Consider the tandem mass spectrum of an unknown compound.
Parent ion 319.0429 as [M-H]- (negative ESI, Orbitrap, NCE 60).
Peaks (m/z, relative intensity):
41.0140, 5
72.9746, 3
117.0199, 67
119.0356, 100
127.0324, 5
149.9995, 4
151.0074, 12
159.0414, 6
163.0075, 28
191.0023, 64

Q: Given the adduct [M-H]-, what is the neutral mass? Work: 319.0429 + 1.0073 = 320.0502 Da.
Of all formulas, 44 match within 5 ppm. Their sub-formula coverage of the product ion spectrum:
C9H10F2N6O3S -0.4 ppm, 100%
C12H9FN6O2S +3.1 ppm, 100%
C12H12N6OS2 -3.8 ppm, 100%
Tie-break: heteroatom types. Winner C12H12N6OS2 (-3.8 ppm, RDBE 10); runner-up C9H10F2N6O3S needs more element kinds.
What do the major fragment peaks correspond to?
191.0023 C7H3N4OS-, loss of C5H8N2S
163.0075 C6H3N4S-, loss of C6H8N2OS
151.0074 C5H3N4S-, loss of C7H8N2OS
119.0356 C5H3N4-, loss of C7H8N2OS2
117.0199 C5HN4-, loss of C7H10N2OS2
Annotation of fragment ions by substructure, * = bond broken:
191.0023 *C(=O)CSc1ncnc2nc[nH]c12
163.0075 *CSc1ncnc2nc[nH]c12
151.0074 *Sc1ncnc2nc[nH]c12
119.0356 *c1ncnc2nc[nH]c12
The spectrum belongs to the C12H12N6OS2 compound Cc1nc(NC(=O)CSc2ncnc3nc[nH]c23)sc1C.
